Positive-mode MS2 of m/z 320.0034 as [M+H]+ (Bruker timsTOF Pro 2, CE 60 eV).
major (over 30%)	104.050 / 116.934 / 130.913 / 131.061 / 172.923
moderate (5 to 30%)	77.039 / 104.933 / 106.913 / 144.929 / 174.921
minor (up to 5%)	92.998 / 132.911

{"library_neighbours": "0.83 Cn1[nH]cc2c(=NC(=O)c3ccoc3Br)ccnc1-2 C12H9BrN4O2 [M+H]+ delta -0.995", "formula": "C13H10BrN3O2", "fragments": "172.923 C5H2BrO2+, 144.929 C4H2BrO+, 131.061 C8H7N2+, 116.934 C3H2Br+, 77.039 C6H5+", "smiles": "o1ccc(C(=O)NCc2nc3ccccc3[nH]2)c1Br"}
